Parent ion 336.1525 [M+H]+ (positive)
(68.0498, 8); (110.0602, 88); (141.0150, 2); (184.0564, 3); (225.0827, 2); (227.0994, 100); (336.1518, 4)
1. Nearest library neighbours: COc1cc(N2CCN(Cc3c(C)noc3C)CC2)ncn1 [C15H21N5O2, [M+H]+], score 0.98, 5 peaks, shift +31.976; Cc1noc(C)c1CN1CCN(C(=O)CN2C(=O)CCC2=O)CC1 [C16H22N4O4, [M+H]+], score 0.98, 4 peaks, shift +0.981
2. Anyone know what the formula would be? C17H19F2N3O2
3. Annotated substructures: amide, tertiary amine, benzene ring, piperazine, aryl fluoride
4. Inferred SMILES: Cc1noc(C)c1CN1CCN(C(=O)c2c(F)cccc2F)CC1
5. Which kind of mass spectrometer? Bruker timsTOF Pro 2
6. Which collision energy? 20 eV
7. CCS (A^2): 180.2
